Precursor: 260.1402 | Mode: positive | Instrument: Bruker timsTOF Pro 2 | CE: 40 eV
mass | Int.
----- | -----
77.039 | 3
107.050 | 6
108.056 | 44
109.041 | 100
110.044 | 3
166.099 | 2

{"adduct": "[M+H]+", "formula": "C14H17N3O2", "precursor_ion": "C14H18N3O2+", "fragments": "109.041 C5H5N2O+, 108.056 C5H6N3+, 107.050 C7H7O+", "smiles": "Cc1cc(C(=O)NC(C)COc2ccccc2)[nH]n1"}
